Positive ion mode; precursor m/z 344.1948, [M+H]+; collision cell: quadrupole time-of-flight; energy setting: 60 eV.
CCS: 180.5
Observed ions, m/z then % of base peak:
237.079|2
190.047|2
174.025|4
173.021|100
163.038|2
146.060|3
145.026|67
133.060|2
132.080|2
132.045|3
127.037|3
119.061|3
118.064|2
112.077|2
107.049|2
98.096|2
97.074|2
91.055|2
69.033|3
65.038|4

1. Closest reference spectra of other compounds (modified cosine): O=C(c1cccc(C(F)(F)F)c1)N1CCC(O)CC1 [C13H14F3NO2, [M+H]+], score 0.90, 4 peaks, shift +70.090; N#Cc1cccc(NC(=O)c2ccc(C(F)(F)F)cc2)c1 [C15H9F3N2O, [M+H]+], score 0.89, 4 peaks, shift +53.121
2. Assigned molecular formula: C17H24F3N3O
3. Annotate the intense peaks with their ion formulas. 173.021 C8H4F3O+, 145.026 C7H4F3+, 65.038 C5H5+
4. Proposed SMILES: CC(CNC(=O)c1cccc(C(F)(F)F)c1)CN1CCN(C)CC1
